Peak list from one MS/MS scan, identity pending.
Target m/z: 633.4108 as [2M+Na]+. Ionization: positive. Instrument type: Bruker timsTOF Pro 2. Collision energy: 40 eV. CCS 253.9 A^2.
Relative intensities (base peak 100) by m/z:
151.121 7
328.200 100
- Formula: C17H27N3O2
- Predicted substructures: methoxy; tertiary amine; urea; benzene ring; pyrrolidine
- Molecular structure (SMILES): COc1ccc(CNC(=O)N2CCC(CN(C)C)C2)cc1C
